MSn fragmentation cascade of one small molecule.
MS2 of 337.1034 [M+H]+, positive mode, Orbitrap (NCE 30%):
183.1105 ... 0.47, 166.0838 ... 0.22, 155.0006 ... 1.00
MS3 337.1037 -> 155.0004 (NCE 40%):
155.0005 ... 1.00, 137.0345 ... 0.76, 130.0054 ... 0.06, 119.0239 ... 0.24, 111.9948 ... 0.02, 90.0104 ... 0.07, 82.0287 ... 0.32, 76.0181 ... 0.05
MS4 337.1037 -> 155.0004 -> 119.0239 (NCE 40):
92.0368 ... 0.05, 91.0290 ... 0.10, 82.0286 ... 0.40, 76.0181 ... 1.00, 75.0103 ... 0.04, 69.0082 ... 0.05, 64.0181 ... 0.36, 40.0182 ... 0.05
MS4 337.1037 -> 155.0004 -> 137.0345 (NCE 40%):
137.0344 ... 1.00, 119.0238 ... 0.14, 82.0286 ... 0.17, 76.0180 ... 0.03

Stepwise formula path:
C13H17ClF3N4O+ -(C7H13F3N2)-> C6H4ClN2O+ -(ClH)-> C6H3N2O+
FORMULA	C13H16ClF3N4O
SMILES	O=C(NCC1CCN(CC(F)(F)F)C1)Nc1cncc(Cl)c1
